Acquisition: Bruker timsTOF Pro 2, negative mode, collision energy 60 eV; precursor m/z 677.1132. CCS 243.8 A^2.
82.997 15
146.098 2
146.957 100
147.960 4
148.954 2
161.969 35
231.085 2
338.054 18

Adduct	[2M-H]-
Neutral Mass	339.0599
Formula	C15H17NO4S2
Rdbe	8
Smiles	Cc1cc(C)cc(CC(NS(=O)(=O)c2ccsc2)C(=O)O)c1
